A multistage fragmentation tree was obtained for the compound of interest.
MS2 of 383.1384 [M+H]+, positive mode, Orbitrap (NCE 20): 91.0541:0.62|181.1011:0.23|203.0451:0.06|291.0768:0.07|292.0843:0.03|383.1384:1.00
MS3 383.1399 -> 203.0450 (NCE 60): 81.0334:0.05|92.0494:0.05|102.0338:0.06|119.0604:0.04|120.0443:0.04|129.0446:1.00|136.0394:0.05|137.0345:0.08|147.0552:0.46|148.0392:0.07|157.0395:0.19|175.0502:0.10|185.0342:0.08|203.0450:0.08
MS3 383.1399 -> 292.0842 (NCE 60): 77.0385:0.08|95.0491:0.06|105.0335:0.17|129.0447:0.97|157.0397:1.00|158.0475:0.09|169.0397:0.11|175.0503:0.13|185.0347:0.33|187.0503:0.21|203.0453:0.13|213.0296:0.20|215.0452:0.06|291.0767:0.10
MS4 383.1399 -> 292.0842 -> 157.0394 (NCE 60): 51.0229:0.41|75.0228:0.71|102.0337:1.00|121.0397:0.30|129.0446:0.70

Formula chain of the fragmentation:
C24H19N2O3+ -(C14H12)-> C10H7N2O3+
C24H19N2O3+ -(C7H7)-> C17H12N2O3+ -(C8H7O2)-> C9H5N2O+
Which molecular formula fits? C24H18N2O3. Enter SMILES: N#Cc1c[nH]c2cc(OCc3ccccc3)c(OCc3ccccc3)cc2c1=O.
